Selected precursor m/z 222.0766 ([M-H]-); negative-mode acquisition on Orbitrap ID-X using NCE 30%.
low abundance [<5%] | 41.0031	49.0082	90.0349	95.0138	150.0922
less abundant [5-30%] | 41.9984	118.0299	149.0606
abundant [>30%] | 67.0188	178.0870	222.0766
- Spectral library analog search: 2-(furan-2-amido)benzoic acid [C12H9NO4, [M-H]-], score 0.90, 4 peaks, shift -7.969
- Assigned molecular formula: C11H13NO4
- Formula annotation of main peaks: 178.0870 C10H12NO2-, 149.0606 C9H9O2-, 67.0188 C4H3O-
- Precursor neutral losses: CO2 (carbon dioxide) to 178.0870
- Any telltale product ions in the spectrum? 41.9984 = cyanate
- Which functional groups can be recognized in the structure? carboxylic acid, amide, piperidine, furan
- What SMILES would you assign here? O=C(O)C1CCN(C(=O)c2ccco2)CC1
